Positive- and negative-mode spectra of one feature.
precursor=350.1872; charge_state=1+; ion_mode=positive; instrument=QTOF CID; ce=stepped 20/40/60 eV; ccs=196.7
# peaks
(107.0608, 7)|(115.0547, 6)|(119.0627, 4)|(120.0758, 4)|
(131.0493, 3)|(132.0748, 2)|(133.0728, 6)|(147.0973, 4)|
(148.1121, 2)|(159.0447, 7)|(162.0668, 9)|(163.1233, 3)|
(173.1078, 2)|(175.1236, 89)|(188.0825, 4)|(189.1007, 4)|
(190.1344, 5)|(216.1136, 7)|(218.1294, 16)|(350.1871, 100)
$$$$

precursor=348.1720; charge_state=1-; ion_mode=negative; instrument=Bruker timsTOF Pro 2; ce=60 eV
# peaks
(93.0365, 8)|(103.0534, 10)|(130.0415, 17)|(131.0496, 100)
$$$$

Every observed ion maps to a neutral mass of 349.1799 from 350.1872 as [M+H]+, 349.1793 from 348.1720 as [M-H]-.
Best-fit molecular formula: C21H23N3O2
Determine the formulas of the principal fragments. from the [M-H]- precursor, 131.0496 C9H7O-; 130.0415 C7H4N3-; 103.0534 C8H7-; 93.0365 C6H5O-
Structure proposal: O=C(NCc1ccc(N2CCCCC2)nc1)C1=Cc2ccccc2OC1
